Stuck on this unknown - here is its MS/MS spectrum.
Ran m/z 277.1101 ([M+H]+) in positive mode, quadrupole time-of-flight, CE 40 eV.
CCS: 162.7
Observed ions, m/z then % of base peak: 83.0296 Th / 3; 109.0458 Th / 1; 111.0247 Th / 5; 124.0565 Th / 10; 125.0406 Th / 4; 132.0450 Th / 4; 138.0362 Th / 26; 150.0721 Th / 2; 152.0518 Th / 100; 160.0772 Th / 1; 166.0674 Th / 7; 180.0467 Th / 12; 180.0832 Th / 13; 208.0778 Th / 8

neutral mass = 276.1023
precursor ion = C13H14FN4O2+
fragments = 180.0832 C10H11FNO+; 180.0467 C9H7FNO2+; 152.0518 C8H7FNO+; 138.0362 C7H5FNO+; 124.0565 C7H7FN+
formula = C13H13FN4O2
rdbe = 9
groups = amide, benzene ring, aryl fluoride
smiles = O=C(CCn1ccnn1)N1CCOc2cccc(F)c21
